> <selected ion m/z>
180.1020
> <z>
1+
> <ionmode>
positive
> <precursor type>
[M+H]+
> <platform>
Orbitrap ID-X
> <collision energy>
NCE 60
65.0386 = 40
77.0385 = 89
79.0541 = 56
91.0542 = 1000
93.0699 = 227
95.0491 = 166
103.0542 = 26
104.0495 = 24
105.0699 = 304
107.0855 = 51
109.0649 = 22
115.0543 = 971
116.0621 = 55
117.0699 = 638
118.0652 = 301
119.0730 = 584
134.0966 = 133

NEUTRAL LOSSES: CH2O2 (formic acid (or H2O + CO)) to 134.0966; C2H5NO2 (glycine) to 105.0699
FORMULA: C10H13NO2
SMILES: Cc1ccccc1CC(N)C(=O)O
